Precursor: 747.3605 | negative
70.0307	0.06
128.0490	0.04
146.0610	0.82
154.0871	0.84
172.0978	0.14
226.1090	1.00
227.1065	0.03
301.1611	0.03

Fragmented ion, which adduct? [2M-H]-. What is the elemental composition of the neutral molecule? C20H26N2O5. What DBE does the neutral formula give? 9. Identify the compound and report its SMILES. O=C(O)CCN(CC1CCCO1)C(=O)CCN1C(=O)CCc2ccccc21. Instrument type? Bruker timsTOF Pro 2. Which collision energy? 60 eV. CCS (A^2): 265.6.
